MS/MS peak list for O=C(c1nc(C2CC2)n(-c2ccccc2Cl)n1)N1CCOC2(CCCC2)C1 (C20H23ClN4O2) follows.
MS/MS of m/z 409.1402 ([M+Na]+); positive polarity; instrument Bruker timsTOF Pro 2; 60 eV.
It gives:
78.0449: 21 / 79.0552: 15 C6H7+ / 81.0699: 10 C6H9+ / 109.1012: 100 C8H13+ / 158.1281: 3 / 178.0170: 10 C8H5ClN3+
CCS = 201.9
